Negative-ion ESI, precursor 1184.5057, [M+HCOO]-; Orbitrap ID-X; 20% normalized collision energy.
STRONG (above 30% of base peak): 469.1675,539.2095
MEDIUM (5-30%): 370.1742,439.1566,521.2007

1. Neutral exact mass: 1139.5063
2. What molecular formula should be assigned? C58H73N7O17
3. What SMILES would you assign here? CCCCCOc1ccc(-c2ccc(-c3ccc(C(=O)NC4CC(O)C(O)NC(=O)C5C(O)C(C)CN5C(=O)C(C(C)O)NC(=O)C(C(O)C(O)c5ccc(O)cc5)NC(=O)C5CC(O)CN5C(=O)C(C(C)O)NC4=O)cc3)cc2)cc1
4. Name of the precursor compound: Anidulafungin
